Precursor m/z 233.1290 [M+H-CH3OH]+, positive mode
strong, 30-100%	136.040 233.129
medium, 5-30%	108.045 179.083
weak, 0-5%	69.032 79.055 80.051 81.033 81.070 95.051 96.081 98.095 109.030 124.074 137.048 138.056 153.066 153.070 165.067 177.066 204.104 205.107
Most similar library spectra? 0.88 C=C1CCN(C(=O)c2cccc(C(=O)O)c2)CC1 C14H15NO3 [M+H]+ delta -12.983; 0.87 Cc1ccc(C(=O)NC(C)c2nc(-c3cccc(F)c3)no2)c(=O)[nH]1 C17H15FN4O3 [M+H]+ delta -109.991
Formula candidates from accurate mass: C7H20N8OS (-0.5 ppm), C14H20N2O3 (+2.1 ppm), C12H22F2N2S (+2.9 ppm), C13H25ClO3 (-4.9 ppm), C7H17FN8O2 (+7.9 ppm); 12 CHNOPSFCl formulas within 10 ppm
State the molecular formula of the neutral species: C14H20N2O3
Assigned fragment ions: 179.083 C9H11N2O2+; 136.040 C7H6NO2+; 108.045 C6H6NO+
Canonical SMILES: COC1CCCN(C(=O)c2ocnc2C2CC2)CC1
Instrument: Bruker timsTOF Pro 2
Collision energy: 20 eV
Collision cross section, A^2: 148.7
